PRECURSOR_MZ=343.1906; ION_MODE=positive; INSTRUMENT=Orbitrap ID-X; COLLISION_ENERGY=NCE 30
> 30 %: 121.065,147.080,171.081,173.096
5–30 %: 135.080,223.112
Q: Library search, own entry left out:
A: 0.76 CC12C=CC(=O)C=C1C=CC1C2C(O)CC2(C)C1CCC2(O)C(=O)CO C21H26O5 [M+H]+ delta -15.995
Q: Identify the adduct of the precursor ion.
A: [M+H-H2O]+
Q: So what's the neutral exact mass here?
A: 360.1937
Q: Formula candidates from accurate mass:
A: C21H28O5 (+0.6 ppm), C15H21FN10 (+1.2 ppm), C14H28N6O3S (-1.3 ppm), C14H25F5N4O (-2.7 ppm), C22H24N4O (-3.1 ppm); 26 CHNOPSFCl formulas within 5 ppm
Q: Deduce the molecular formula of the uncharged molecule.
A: C21H28O5
Q: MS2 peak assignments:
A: 223.112 C16H15O+; 173.096 C12H13O+; 171.081 C12H11O+; 147.080 C10H11O+; 135.080 C9H11O+; 121.065 C8H9O+
Q: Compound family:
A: Lipids and lipid-like molecules > Steroids and steroid derivatives > Hydroxysteroids
Q: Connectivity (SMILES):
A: CC12C=CC(=O)C=C1CCC1C2C(O)CC2(C)C1CCC2(O)C(=O)CO
Q: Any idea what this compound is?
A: prednisolone
